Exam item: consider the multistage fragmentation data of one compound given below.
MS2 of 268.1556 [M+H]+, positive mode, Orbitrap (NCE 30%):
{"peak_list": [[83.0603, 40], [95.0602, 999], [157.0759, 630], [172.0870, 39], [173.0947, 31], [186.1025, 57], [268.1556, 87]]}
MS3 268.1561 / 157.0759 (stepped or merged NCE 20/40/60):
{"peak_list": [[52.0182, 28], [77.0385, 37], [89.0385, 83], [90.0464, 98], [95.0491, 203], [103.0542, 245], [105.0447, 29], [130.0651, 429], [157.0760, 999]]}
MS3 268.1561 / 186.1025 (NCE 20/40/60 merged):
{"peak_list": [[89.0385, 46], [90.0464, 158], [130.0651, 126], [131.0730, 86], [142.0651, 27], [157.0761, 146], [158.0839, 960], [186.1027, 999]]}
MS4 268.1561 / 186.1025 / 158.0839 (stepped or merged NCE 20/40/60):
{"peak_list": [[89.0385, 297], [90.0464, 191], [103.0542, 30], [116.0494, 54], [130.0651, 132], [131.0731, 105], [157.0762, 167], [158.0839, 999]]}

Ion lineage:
C15H18N5+, minus C5H9N3 gives C10H9N2+
C15H18N5+, minus C4H6N2 gives C11H12N3+, minus CH2N gives C10H10N2+
Which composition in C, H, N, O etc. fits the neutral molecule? C15H17N5. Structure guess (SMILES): Cn1ccnc1CNCc1ccc(-n2ccnc2)cc1.
